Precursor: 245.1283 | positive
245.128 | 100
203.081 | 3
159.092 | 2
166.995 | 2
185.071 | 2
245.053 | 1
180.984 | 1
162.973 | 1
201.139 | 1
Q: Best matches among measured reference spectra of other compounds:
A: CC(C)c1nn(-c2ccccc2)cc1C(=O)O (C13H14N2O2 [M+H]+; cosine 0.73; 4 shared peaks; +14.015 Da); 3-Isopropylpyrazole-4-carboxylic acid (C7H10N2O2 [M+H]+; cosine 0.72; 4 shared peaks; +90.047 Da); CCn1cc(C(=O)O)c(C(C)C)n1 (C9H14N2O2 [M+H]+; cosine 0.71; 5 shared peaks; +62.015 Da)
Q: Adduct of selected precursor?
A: [M+H]+
Q: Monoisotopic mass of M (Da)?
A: 244.1212
Q: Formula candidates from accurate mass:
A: C14H16N2O2 (-0.6 ppm), C6H18ClFN6O (-1.8 ppm), C7H16N8S (-3.4 ppm); 7 CHNOPSFCl formulas within 5 ppm
Q: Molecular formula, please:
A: C14H16N2O2
Q: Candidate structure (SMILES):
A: Cc1ccc(-n2ncc(C(=O)O)c2C(C)C)cc1
Q: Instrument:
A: Orbitrap ID-X
Q: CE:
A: NCE 20
